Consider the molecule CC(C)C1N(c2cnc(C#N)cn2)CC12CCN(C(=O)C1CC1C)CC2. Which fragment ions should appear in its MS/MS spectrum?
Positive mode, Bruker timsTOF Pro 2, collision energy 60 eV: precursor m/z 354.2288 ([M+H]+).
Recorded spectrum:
Mid: 81.0708 [C6H9+] 79.0553 [C6H7+] 96.0812 [C6H10N+] 77.0396 [C6H5+] 77.0143 [C4HN2+] 82.0663 [C5H8N+] 91.0550 [C7H7+] 79.0299 [C4H3N2+] 171.0669 [C9H7N4+] 94.0656 [C6H8N+] 93.0704 [C7H9+] 80.0506 [C5H6N+]
High: 133.0515 [C6H5N4+] 106.0406 [C5H4N3+] 83.0503 [C5H7O+] 104.0249 [C5H2N3+]
